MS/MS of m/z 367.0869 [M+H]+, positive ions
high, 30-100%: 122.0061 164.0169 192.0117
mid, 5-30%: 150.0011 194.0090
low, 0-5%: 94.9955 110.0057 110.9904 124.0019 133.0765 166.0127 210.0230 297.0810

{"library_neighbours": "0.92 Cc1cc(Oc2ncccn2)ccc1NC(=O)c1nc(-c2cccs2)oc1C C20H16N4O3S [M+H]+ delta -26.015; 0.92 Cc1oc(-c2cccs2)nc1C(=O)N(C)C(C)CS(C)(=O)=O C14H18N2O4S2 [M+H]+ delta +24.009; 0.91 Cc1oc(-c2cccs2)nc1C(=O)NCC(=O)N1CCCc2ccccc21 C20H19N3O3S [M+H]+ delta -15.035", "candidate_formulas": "C15H21ClF2N2S2 (-1.8 ppm), C18H14N4O3S (+2.6 ppm), C12H22ClF3N2OS2 (-4.9 ppm), C12H14ClF3N6O2 (-6.2 ppm); 154 CHNOPSFCl formulas within 10 ppm", "formula": "C18H14N4O3S", "name": "5-methyl-N-[2-methyl-5-(1,3,4-oxadiazol-2-yl)phenyl]-2-(thiophen-2-yl)-1,3-oxazole-4-carboxamide", "smiles": "o1cnnc1-c1ccc(C)c(NC(=O)c2nc(-c3cccs3)oc2C)c1", "instrument": "Bruker timsTOF Pro 2", "collision_energy": "40 eV", "ccs": "191.9"}
